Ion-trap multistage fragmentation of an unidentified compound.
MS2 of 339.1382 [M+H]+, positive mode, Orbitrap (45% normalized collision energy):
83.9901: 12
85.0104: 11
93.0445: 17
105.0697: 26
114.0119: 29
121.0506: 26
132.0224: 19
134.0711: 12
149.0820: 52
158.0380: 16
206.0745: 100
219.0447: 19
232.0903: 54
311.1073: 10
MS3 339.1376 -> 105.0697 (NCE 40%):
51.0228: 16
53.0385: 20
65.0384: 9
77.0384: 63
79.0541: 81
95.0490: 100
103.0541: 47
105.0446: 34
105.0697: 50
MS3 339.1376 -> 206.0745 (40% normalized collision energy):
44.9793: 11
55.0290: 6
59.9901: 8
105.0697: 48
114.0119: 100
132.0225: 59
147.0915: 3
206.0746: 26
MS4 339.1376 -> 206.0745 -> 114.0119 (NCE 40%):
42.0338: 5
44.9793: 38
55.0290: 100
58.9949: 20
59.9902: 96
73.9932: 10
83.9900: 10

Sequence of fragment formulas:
C17H19N6S+ -(C9H10N6S)-> C8H9+
Question: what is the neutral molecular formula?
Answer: C17H18N6S
Question: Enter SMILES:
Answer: CCn1nc(C)cc1-c1nn2c(Cc3ccccc3C)nnc2s1
Question: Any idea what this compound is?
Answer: 6-(1-ethyl-3-methyl-1H-pyrazol-5-yl)-3-(2-methylbenzyl)[1,2,4]triazolo[3,4-b][1,3,4]thiadiazole
